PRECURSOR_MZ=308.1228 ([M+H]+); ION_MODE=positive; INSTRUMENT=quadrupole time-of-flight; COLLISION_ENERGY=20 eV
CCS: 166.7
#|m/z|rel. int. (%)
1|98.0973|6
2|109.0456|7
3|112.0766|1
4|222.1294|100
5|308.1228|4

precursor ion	C15H19FN3OS+
formula	C15H18FN3OS
smiles	Fc1ccccc1COC1CCN(Cc2nncs2)CC1
